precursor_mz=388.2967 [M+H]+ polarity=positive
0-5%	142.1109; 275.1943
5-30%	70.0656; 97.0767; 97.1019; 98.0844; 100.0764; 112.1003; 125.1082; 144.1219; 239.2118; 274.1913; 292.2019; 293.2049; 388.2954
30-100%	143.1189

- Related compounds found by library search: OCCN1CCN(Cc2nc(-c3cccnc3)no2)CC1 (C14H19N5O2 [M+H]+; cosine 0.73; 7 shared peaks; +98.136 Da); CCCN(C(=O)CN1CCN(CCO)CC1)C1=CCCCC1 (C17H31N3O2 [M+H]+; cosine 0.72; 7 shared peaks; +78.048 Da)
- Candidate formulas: C23H37N3O2 (+2.2 ppm), C22H42ClNO2 (-2.5 ppm), C18H37F4N3O (+5.5 ppm); 15 CHNOPSFCl formulas within 10 ppm
- Suggest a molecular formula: C23H37N3O2
- Inferred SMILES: CCc1ccccc1NC(=O)CN1CCN(CCOC2CCCCC2C)CC1
- Instrument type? Bruker timsTOF Pro 2
- Collision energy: 40 eV
- Collision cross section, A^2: 197.9
